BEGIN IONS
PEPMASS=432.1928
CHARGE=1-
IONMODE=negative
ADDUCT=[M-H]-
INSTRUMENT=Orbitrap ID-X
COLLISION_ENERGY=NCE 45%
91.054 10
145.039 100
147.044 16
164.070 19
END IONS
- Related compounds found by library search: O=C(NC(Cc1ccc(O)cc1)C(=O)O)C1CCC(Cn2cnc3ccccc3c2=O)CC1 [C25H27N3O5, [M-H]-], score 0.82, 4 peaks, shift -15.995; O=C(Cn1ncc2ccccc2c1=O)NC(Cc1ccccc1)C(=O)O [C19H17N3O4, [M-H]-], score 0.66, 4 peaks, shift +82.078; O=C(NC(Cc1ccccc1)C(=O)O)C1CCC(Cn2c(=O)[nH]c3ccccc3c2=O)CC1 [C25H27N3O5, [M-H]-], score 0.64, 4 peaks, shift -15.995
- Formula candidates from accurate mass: C25H27N3O4 (-0.2 ppm), C23H29F2N3OS (+0.3 ppm), C18H32FN5O2S2 (+4.5 ppm); 66 CHNOPSFCl formulas within 5 ppm
- Give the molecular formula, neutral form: C25H27N3O4
- Report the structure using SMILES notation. c1cccc(CC(NC(=O)C2CCC(Cn3cnc4ccccc4c3=O)CC2)C(=O)O)c1
